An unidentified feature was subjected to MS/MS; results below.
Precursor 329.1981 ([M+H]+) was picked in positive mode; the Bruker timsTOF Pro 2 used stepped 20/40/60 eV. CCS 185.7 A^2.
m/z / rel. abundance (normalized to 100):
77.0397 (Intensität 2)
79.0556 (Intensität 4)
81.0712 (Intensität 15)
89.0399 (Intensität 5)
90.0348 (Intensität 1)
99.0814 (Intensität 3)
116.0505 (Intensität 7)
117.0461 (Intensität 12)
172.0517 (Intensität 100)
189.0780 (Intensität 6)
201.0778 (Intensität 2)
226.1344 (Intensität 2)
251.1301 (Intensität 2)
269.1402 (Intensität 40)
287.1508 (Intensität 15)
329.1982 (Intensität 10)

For [M+H]+ the neutral molecule weighs 329.1981 - 1.0073 = 328.1908.
Candidates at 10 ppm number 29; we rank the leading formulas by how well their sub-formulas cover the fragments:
C18H24N4O2 +2.7 ppm, 99%
C11H29FN6S2 +8.9 ppm, 74%
C13H25ClN8 +5.3 ppm, 66%
C16H29N2O3P -2.3 ppm, 62%
C11H21FN10O +7.4 ppm, 51%
C18H24N4O2 accounts for m/z 99.0814 as C6H11O+, something the runner-up C11H29FN6S2 cannot do.
Given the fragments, C18H24N4O2 is the most plausible formula (+2.7 ppm; RDBE 9).
Major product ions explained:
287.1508 C15H19N4O2+, loss of propene (C3H6)
269.1402 C15H17N4O+, loss of C3H8O
189.0780 C9H9N4O+, loss of C9H16O
172.0517 C9H6N3O+, loss of C9H19NO
81.0712 C6H9+, loss of C12H16N4O2
Fragment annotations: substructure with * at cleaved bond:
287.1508 *OC1CC(NC(=O)c2cnn(-c3ccccc3)n2)C1(C)C
269.1402 *C1CC(NC(=O)c2cnn(-c3ccccc3)n2)C1(C)C
189.0780 *NC(=O)c1cnn(-c2ccccc2)n1
172.0517 *C(=O)c1cnn(-c2ccccc2)n1
Candidate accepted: CC(C)OC1CC(NC(=O)c2cnn(-c3ccccc3)n2)C1(C)C, C18H24N4O2.
